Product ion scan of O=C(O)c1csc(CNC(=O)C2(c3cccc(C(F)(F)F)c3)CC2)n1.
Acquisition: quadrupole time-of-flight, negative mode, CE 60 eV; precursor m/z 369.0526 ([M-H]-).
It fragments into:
Big peaks [over 30%] | 228.010, 200.999, 97.995, 71.992, 256.004, 111.002 [C4H3N2S-], 70.983, 185.024, 112.009
Mid-size peaks [5 to 30%] | 125.040 [C10H5-], 183.042 [C10H6F3-], 140.003, 208.035, 242.024, 256.038, 229.029
